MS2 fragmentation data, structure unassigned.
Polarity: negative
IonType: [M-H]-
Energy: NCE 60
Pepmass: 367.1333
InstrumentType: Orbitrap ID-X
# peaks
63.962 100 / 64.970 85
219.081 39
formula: C17H24N2O5S
smiles: Cc1cc(S(=O)(=O)N2CCC3OCCN(C)C3C2)cc(C(=O)O)c1C
